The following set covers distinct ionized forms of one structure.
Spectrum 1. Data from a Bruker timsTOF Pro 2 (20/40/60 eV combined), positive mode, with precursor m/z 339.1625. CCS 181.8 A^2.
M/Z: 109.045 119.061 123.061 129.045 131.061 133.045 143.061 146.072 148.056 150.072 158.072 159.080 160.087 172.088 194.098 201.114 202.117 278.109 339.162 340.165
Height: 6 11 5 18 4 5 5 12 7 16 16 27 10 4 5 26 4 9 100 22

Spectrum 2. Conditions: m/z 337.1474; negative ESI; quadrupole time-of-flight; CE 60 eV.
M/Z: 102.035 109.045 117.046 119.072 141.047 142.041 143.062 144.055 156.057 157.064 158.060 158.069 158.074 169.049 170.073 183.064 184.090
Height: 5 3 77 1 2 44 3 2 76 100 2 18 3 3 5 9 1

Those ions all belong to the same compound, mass 338.1552 from 339.1625 as [M+H]+; 338.1547 from 337.1474 as [M-H]-.
1. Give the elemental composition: C19H19FN4O
2. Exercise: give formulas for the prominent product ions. from the [M+H]+ precursor, 278.109 C17H13FN3+; 159.080 C11H11O+; 150.072 C9H9FN+; 148.056 C9H7FN+; 129.045 C8H5N2+
3. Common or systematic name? 2-{[2-(4-fluorophenyl)morpholin-4-yl]methyl}quinazolin-4-amine
4. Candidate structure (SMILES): Nc1nc(CN2CCOC(c3ccc(F)cc3)C2)nc2ccccc12
